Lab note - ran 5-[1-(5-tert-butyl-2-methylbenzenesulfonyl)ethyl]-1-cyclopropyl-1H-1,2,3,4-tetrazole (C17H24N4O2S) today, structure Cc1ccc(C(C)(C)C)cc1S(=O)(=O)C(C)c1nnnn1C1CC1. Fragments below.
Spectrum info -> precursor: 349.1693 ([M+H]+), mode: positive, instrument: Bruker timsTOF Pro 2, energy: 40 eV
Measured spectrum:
94.065 86
105.070 12
119.086 15
132.094 19 C10H12+
133.101 13 C10H13+
138.091 100
147.118 25 C11H15+
173.134 77
180.061 13
193.069 31 C11H13OS+
195.085 38 C11H15OS+
211.080 15 C11H15O2S+
CCS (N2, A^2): 181.4
